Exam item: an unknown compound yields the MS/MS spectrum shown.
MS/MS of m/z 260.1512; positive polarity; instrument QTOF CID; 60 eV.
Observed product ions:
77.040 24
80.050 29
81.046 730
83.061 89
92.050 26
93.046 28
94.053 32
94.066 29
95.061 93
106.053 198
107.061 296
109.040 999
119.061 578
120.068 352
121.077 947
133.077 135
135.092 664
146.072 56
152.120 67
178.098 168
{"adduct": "[M+H]+", "neutral_mass": "259.1433", "formula": "C13H17N5O", "name": "N-({5H,6H,7H,8H-imidazo[1,2-a]pyridin-7-yl}methyl)-2-methyl-1H-imidazole-4-carboxamide", "smiles": "Cc1nc(C(=O)NCC2CCn3ccnc3C2)c[nH]1"}
